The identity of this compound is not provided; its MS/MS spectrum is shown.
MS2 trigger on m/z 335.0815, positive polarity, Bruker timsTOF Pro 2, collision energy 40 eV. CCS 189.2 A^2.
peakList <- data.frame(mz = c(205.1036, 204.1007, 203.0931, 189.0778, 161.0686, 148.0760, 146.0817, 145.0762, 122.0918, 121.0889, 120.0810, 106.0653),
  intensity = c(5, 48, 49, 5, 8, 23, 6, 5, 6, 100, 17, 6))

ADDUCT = [M+H]+
FORMULA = C14H14N4O4S
SMILES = CN(C)c1cccc(-c2nnc(NS(=O)(=O)c3ccoc3)o2)c1
NAME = N-{5-[3-(dimethylamino)phenyl]-1,3,4-oxadiazol-2-yl}furan-3-sulfonamide
